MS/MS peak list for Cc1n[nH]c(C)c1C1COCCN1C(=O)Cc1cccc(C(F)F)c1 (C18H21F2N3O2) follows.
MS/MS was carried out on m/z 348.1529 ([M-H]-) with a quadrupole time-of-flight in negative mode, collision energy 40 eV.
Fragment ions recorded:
# above 30% of base peak
136.0642 [C7H8N2O-] / 137.0723 [C7H9N2O-]
# 5-30%
96.0466 / 101.0392 [C8H5-] / 107.0621 / 141.0526 [C8H7F2-]
# below 5%
122.0492 / 206.0937 [C10H12N3O2-]
CCS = 174.6
